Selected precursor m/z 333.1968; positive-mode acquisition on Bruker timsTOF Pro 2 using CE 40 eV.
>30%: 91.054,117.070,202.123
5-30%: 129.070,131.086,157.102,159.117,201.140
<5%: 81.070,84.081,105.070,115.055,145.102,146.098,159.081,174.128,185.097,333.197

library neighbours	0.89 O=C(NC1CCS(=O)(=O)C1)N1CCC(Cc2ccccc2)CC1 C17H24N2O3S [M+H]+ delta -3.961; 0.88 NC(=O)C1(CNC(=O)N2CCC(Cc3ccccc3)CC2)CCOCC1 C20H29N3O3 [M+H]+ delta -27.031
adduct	[M+H]+
formula	C22H24N2O
fragments	202.123 C13H16NO+, 117.070 C9H9+, 91.054 C7H7+
name	4-benzyl-N-(3-phenylprop-2-yn-1-yl)piperidine-1-carboxamide
smiles	O=C(NCC#Cc1ccccc1)N1CCC(Cc2ccccc2)CC1
